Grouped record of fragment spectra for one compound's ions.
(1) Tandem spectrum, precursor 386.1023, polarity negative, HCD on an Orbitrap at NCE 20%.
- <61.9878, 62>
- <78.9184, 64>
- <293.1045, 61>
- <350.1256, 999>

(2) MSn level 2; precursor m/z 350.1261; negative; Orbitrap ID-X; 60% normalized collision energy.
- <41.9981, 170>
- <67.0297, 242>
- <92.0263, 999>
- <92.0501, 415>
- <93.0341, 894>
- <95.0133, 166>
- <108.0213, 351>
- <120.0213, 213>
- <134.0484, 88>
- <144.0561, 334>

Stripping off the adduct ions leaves 351.1329 from 386.1023 as [M+Cl]-; 351.1334 from 350.1261 as [M-H]-.
1. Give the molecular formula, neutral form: C18H17N5O3
2. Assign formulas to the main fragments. from the [M+Cl]- precursor, 350.1256 C18H16N5O3-; 293.1045 C16H13N4O2-
3. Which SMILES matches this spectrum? NC(=O)COc1ccc(C(=O)NCc2ccnc(-n3ccnc3)c2)cc1
